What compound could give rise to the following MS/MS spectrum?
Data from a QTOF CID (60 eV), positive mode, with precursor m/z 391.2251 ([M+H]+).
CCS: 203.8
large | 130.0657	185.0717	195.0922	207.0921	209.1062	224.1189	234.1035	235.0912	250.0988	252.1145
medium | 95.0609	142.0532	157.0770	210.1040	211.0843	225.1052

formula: C22H26N6O
groups: amide, tertiary amine, benzene ring, piperidine, pyrazole, pyrimidine
smiles: CCNC(=O)c1cn(-c2ccccc2)nc1C1CCCN(Cc2cncnc2)C1
